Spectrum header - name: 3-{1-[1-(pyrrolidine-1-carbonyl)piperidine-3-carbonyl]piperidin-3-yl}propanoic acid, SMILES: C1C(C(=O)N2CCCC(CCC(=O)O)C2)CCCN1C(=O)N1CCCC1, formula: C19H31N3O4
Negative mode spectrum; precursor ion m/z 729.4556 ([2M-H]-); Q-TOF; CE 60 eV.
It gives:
156.103 [35] (C8H14NO2-), 194.155 [29] (C12H20NO-), 249.160 [47] (C14H21N2O2-), 293.151 [196] (C15H21N2O4-), 364.224 [999] (C19H30N3O4-)
CCS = 263.3
